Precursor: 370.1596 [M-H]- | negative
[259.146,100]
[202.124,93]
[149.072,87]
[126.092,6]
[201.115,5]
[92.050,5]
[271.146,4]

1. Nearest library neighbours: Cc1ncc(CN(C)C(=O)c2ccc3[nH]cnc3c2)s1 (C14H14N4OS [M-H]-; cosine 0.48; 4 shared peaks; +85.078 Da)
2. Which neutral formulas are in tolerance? C20H25N3O2S (+0.3 ppm), C13H25F3N5O2P (-7.9 ppm), C14H23FN7O2P (+9.1 ppm); 70 CHNOPSFCl formulas within 10 ppm
3. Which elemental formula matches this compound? C20H25N3O2S
4. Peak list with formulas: 259.146 C15H19N2O2-; 202.124 C13H16NO-; 149.072 C8H9N2O-
5. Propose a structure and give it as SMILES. Cc1ncc(CN(C)C(=O)c2cccc(NC(=O)C3CCCCC3)c2)s1
6. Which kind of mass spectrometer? Bruker timsTOF Pro 2
7. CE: 40 eV
8. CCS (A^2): 209.2
